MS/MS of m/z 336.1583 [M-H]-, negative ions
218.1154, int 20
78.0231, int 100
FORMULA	C17H19N7O
FRAGMENTS	218.1154 C9H12N7-
SMILES	O=C(Cc1ccccc1)N1CCC(CNc2ccc3nnnn3n2)C1
INSTRUMENT	Bruker timsTOF Pro 2
COLLISION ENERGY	40 eV
CCS	183.2
